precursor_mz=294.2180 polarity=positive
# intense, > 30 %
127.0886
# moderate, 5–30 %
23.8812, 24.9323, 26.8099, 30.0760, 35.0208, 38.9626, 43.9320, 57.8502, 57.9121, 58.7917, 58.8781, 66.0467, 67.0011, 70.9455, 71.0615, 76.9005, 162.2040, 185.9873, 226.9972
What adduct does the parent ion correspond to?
[M+H]+
From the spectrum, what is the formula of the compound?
C16H27N3O2
Q: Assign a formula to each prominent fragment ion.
71.0615 C3H7N2+, 66.0467 C5H6+
Output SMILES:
C1CCCCCC(CNC(=O)N(C)Cc2cc(C)on2)C1
Which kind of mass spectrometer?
Bruker timsTOF Pro 2
CE:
stepped 20/40/60 eV
CCS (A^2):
255.1
